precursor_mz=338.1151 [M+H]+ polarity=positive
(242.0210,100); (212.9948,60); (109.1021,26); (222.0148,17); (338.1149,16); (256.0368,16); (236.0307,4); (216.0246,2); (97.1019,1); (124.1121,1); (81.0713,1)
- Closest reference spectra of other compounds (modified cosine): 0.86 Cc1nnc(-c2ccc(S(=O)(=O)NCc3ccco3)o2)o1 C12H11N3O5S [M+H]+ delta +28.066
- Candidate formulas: C11H12F5N7 (+1.2 ppm), C13H18F3N3O2S (+1.9 ppm), C11H15N9O2S (+2.6 ppm), C16H17F2N3OS (+5.3 ppm); 69 CHNOPSFCl formulas within 10 ppm
- Proposed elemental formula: C13H18F3N3O2S
- Fragmentation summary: 256.0368 C7H9F3N3O2S+, 242.0210 C6H7F3N3O2S+, 222.0148 C6H6F2N3O2S+, 212.9948 C5H4F3N2O2S+, 109.1021 C8H13+
- Rings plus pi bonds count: 5
- Notes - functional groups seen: sulfonamide, pyrazole, trifluoromethyl
- Putative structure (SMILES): Cn1cc(S(=O)(=O)N2CC(C)(C)C2C2CC2)c(C(F)(F)F)n1
- Compound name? 4-[(2-cyclopropyl-3,3-dimethylazetidin-1-yl)sulfonyl]-1-methyl-3-(trifluoromethyl)-1H-pyrazole
- Instrument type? Bruker timsTOF Pro 2
- CE: 20 eV
- Collision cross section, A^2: 164.9
